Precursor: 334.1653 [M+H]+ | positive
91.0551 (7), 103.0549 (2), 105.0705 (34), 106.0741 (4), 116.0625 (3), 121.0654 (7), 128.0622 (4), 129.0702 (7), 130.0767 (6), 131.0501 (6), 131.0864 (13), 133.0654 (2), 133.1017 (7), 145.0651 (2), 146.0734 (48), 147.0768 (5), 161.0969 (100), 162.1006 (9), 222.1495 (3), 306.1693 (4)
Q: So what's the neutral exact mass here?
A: 333.1576
Q: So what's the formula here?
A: C18H23NO5
Q: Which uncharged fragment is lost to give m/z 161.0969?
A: C7H11NO4
Q: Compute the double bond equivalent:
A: 8
Q: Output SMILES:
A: COc1cc(C2(C(=O)N3CCOC(CC(=O)O)C3)CC2)ccc1C
Q: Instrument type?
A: Bruker timsTOF Pro 2
Q: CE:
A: 40 eV
Q: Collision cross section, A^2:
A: 177.8
